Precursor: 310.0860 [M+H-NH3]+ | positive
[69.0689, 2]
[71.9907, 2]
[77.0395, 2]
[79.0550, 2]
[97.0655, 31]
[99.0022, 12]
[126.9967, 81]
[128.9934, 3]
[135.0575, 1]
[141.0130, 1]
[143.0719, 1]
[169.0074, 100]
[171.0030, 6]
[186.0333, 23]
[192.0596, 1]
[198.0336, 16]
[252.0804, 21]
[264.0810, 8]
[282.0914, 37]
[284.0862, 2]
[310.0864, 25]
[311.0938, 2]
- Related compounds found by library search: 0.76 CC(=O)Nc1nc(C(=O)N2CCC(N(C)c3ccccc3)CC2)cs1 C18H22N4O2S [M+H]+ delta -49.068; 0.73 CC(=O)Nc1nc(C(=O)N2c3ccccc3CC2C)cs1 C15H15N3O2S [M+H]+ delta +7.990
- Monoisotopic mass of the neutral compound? 326.1049
- Provide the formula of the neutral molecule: C13H18N4O4S
- Determine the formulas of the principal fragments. 282.0914 C12H16N3O3S+, 252.0804 C11H14N3O2S+, 198.0336 C7H8N3O2S+, 186.0333 C6H8N3O2S+, 169.0074 C6H5N2O2S+, 126.9967 C4H3N2OS+, 99.0022 C3H3N2S+, 97.0655 C6H9O+
- What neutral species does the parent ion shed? CO (carbon monoxide) to 282.0914
- Putative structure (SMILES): CC(=O)Nc1nc(C(=O)NCC2(C(N)=O)CCOCC2)cs1
- Which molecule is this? N-[(4-carbamoyloxan-4-yl)methyl]-2-acetamido-1,3-thiazole-4-carboxamide
- Instrument: Bruker timsTOF Pro 2
- Energy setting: 20/40/60 eV combined
- Collision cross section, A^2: 169.4
